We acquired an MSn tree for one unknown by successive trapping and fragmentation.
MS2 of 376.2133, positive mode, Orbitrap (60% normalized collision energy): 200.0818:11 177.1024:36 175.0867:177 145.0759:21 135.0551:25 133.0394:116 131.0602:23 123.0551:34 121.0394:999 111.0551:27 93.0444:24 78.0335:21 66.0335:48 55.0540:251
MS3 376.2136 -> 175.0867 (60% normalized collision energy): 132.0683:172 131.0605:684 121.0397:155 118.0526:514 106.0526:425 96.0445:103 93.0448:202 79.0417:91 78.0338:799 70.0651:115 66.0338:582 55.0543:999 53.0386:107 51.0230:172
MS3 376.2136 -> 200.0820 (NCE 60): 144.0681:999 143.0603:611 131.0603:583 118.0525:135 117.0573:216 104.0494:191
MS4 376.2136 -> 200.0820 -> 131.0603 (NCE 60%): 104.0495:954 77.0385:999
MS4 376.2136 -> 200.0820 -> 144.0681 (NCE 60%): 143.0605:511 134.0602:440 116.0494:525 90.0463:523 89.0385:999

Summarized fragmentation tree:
C22H26N5O+ -(C12H15N3)-> C10H11N2O+
C22H26N5O+ -(C11H16N2)-> C11H10N3O+ -(C3H3NO)-> C8H7N2+
C22H26N5O+ -(C11H16N2)-> C11H10N3O+ -(C2H2NO)-> C9H8N2+
Adduct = [M+H]+
Formula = C22H25N5O
Smiles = O=C(c1ccc(NCC2CC2)nc1)N1CCC(c2c[nH]c3ncccc23)CC1
